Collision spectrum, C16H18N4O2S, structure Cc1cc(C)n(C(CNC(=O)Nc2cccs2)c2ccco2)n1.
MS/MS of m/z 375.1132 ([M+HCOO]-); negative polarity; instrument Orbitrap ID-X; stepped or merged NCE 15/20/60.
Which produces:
41.998/0.53 "CNO-";44.998/0.08;95.061/0.07 "C5H7N2-";98.007/0.06 "C4H4NS-";141.012/0.52 "C5H5N2OS-";152.017/0.14 "C7H6NOS-";184.043/0.17;329.107/1.00 "C16H17N4O2S-";337.042/0.04
